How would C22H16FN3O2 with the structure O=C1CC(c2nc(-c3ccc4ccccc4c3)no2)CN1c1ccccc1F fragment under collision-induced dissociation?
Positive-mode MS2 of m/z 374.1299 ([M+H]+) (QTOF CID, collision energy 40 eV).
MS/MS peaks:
strong (>30%): 178.067 150.072 124.056 122.040
medium (5-30%): 169.077 150.035 135.048 130.065 127.055
weak (<5%): 223.088 206.061 160.056 138.035 77.039
